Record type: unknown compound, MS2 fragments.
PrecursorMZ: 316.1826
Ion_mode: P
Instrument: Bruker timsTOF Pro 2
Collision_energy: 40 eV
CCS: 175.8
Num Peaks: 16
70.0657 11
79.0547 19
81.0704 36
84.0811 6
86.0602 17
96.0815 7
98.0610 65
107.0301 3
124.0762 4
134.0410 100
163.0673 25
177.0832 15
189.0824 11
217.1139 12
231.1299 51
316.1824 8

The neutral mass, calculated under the [M+H]+ assumption, is 316.1826 - 1.0073 = 315.1753 Da.
Mass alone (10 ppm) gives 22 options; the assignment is C18H22FN3O, error +2.0 ppm, RDBE 9.
Main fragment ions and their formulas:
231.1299 C14H16FN2+, loss of C4H7NO
217.1139 C13H14FN2+, loss of C5H9NO
177.0832 C10H10FN2+, loss of C8H13NO
163.0673 C9H8FN2+, loss of C9H15NO
134.0410 C8H5FN+, loss of C10H18N2O
98.0610 C5H8NO+, loss of C13H15FN2
86.0602 C4H8NO+, loss of C14H15FN2
81.0704 C6H9+, loss of C12H14FN3O
79.0547 C6H7+, loss of C12H16FN3O
Assign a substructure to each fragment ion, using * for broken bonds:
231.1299 *CC1CCCCN1Cc1ccc(C#N)c(F)c1
217.1139 *C1CCCCN1Cc1ccc(C#N)c(F)c1
177.0832 *CCN(*)Cc1ccc(C#N)c(F)c1
163.0673 *CN(*)Cc1ccc(C#N)c(F)c1
The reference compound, N#Cc1ccc(CN2CCCCC2CN2CCCC2=O)cc1F, has the formula C18H22FN3O.
